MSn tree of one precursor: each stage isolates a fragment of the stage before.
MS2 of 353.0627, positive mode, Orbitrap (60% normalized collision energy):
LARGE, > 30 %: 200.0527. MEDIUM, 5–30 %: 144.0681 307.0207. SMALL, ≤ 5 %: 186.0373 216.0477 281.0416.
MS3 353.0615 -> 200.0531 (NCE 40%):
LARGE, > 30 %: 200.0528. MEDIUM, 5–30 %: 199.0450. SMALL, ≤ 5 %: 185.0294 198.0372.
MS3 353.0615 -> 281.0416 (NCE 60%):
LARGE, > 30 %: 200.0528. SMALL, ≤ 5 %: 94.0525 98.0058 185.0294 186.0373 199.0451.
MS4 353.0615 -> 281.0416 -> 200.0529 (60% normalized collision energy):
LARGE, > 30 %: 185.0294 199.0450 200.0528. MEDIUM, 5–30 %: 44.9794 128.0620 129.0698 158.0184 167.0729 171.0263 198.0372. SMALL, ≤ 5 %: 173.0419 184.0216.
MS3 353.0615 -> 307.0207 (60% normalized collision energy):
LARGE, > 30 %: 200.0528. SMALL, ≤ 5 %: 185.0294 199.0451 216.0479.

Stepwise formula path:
C15H17N2O4S2+ -(C3H7NO4S)-> C12H10NS+
C15H17N2O4S2+ -(C3H4O2)-> C12H13N2O2S2+ -(H3NO2S)-> C12H10NS+
C15H17N2O4S2+ -(C2H6O)-> C13H11N2O3S2+
1. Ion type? [M+H]+
2. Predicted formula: C15H16N2O4S2
3. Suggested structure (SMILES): CCOC(=O)NS(=O)(=O)c1cnccc1Sc1cccc(C)c1
